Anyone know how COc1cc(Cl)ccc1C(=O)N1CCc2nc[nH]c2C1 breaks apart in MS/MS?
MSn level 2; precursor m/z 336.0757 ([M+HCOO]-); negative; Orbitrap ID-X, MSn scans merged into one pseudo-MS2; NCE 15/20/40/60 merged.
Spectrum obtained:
m/z 41.9983; relInt 0.636; label CNO-
m/z 44.9977; relInt 0.066
m/z 93.0457; relInt 0.463; label C5H5N2-
m/z 148.0516; relInt 0.093; label C7H6N3O-
m/z 184.0169; relInt 1.000; label C8H7ClNO2-
m/z 290.0699; relInt 0.860; label C14H13ClN3O2-
